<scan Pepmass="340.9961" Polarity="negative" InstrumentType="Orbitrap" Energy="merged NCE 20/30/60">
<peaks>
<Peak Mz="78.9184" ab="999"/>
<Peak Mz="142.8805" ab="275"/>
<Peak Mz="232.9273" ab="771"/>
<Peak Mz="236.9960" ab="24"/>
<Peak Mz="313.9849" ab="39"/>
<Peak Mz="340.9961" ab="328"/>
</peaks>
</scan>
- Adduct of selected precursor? [M-H]-
- From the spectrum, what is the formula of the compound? C13H15BrN2O2S
- Assign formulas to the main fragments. 313.9849 C12H13BrNO2S-; 232.9273 C7H6BrO2S-; 78.9184 Br-
- Which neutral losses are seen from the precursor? CHN (hydrogen cyanide) to 313.9849
- Identify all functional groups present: nitrile; sulfonamide; benzene ring; aryl bromide
- Annotation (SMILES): Cc1cccc(S(=O)(=O)NC2(C#N)CC2(C)C)c1Br
